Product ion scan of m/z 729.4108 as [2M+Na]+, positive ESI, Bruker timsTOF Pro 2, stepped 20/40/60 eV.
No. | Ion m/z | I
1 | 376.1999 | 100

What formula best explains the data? C21H27N3O2. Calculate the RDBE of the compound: 10.
